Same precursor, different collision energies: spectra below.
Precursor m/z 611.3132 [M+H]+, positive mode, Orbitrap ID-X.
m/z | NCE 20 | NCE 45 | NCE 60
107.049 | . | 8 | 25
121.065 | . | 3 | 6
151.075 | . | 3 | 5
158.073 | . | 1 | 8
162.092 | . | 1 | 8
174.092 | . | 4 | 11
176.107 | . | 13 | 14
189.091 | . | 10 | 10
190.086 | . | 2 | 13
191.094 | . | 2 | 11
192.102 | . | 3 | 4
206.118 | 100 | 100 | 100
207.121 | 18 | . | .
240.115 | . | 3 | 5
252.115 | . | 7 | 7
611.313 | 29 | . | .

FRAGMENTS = 206.118 C12H16NO2+; 191.094 C11H13NO2+; 190.086 C11H12NO2+; 189.091 C12H13O2+; 176.107 C11H14NO+; 174.092 C11H12NO+; 107.049 C7H7O+
FORMULA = C37H42N2O6
CLASS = Benzylisoquinolines
SMILES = c1c2c(cc(Oc3cc(CC4c5cc(OC)c(OC)cc5CCN4C)ccc3O)c1OC)C(Cc1ccc(O)cc1)N(C)CC2
NAME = Liensinine
